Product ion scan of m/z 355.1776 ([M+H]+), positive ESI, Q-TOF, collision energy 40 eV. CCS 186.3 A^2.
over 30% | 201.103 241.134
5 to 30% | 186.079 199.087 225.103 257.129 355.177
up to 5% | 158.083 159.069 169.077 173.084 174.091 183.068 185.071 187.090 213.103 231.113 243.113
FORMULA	C19H22N4O3
SMILES	COc1cccc2c(N3CC(O)C(Oc4cnn(C)c4)C3)c(C)cnc12
NAME	(3R,4R)-1-(8-methoxy-3-methylquinolin-4-yl)-4-[(1-methyl-1H-pyrazol-4-yl)oxy]pyrrolidin-3-ol
